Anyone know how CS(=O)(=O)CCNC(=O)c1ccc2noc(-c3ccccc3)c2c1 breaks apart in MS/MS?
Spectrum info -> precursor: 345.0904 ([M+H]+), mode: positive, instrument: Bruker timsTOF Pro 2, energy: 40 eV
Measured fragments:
```
- 139.055 (62)
- 166.067 (301)
- 194.060 (1000)
- 196.075 (26)
- 209.084 (191)
- 222.056 (332)
```
CCS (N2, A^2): 180.3
